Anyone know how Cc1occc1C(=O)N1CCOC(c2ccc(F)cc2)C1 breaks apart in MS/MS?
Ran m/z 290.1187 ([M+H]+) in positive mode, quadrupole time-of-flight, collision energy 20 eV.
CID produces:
<productMz>109.029 290.119 203.087 153.055 175.093 123.025 167.051 164.088 217.066 272.109</productMz>
<i>999 365 143 129 78 73 55 36 25 22</i>
<annotation>"" "C16H17FNO3+" "" "C8H9O3+" "" "C7H4FO+" "" "C10H11FN+" "" "C16H15FNO2+"</annotation>
Collision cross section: 166.3
